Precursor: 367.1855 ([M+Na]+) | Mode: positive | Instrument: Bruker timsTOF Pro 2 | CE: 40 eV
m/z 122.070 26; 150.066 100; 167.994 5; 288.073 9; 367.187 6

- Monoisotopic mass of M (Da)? 344.1961
- Which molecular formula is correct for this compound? C17H24N6O2
- Label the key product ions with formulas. 150.066 C7H8N3O+, 122.070 C6H8N3+
- SMILES: CC(C)c1nc(C2(NC(=O)c3cnc(N(C)C)cn3)CCCC2)no1
